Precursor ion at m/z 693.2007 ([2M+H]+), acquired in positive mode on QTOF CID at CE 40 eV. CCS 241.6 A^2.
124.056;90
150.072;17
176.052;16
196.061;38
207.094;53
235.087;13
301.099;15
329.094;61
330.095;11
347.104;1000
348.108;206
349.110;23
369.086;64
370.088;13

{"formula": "C17H15FN2O5", "precursor_ion": "C34H31F2N4O10+", "groups": "carboxylic acid, amide, lactam, benzene ring, furan, aryl fluoride", "smiles": "o1c(C(=O)O)ccc1C(=O)N(C)C1CCN(c2ccccc2F)C1=O"}
